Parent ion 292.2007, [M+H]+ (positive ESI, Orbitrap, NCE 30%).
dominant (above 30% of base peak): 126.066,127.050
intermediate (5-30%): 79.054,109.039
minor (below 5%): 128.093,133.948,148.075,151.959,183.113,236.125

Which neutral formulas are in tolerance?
C9H22FN9O (+1.0 ppm), C11H26ClN7 (-1.4 ppm), C14H24F3N3 (+4.1 ppm), C16H25N3O2 (-4.3 ppm), C12H21N9 (+4.9 ppm)
What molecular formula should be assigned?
C16H25N3O2
Main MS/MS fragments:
126.066 C5H8N3O+, 109.039 C5H5N2O+, 79.054 C6H7+
Neutral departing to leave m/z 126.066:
C11H18O
Can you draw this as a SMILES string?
CCC(CC)n1nc(C)cc1C(=O)NC1C=CC(CO)C1
